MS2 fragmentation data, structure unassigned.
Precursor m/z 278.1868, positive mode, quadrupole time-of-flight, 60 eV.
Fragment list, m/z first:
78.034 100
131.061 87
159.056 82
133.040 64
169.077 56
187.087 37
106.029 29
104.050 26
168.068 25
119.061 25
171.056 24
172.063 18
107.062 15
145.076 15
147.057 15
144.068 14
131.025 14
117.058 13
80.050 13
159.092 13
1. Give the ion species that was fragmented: [M+H]+
2. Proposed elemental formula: C15H23N3O2
3. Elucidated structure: CCOC(=O)c1cnccc1N1CCCC(N(C)C)C1
